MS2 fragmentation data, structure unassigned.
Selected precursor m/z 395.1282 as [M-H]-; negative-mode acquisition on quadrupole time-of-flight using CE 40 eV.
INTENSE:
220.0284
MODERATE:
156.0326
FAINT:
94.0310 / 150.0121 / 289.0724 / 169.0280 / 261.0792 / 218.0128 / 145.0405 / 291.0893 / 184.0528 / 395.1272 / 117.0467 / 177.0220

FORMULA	C21H21ClN4O2
NAME	4-chloro-5-({[2-(cyclopentyloxy)pyridin-3-yl]methyl}amino)-2-phenyl-2,3-dihydropyridazin-3-one
SMILES	O=c1c(Cl)c(NCc2cccnc2OC2CCCC2)cnn1-c1ccccc1
